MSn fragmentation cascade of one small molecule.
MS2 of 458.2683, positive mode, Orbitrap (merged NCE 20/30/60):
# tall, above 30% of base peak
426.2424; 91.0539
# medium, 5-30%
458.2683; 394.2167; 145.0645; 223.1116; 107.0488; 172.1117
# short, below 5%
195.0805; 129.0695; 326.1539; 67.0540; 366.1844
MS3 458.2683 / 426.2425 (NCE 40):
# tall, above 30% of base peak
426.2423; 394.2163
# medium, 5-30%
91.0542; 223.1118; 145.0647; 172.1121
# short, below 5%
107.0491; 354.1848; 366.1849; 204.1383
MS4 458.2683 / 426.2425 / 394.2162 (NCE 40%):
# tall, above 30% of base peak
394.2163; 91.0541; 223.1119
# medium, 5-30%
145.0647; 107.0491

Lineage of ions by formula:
C30H36NO3+, minus CH4O gives C29H32NO2+, minus CH4O gives C28H28NO+
- By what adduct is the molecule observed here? [M+H]+
- Suggest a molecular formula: C30H35NO3
- SMILES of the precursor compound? c1(O)ccc2c(c1)CCC(c1ccccc1)C2c1ccc(N2CCC(C(OC)OC)CC2)cc1
- Identify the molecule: (5R,6S)-5-(4-(4-(Dimethoxymethyl)piperidin-1-yl)phenyl)-6-phenyl-5,6,7,8-tetrahydronaphthalen-2-ol
